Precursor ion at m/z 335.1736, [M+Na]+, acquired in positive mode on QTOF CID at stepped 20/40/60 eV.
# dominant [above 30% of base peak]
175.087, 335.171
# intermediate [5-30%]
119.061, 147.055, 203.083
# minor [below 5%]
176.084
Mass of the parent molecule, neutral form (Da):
312.1838
Which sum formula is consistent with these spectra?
C19H24N2O2
Formula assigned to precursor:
C19H24N2NaO2+
Fragment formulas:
175.087 C10H11N2O+, 147.055 C8H7N2O+, 119.061 C7H7N2+
Neutral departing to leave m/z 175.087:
C9H13NaO
Annotated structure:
COc1ccc(C)cc1CCNC(=O)c1ccc(N(C)C)cc1
